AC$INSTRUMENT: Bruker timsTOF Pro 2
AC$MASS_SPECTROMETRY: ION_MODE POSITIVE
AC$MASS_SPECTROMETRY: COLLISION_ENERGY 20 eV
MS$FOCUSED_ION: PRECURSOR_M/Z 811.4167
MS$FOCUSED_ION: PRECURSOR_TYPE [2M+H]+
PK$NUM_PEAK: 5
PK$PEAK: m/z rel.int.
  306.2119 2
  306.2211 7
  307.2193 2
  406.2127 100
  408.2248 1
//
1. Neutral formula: C24H27N3O3
2. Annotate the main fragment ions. 406.2127 C24H28N3O3+
3. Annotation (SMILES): COc1ccc(C(=O)N2CCOCC2c2c(C)nn(C)c2C)cc1-c1ccccc1
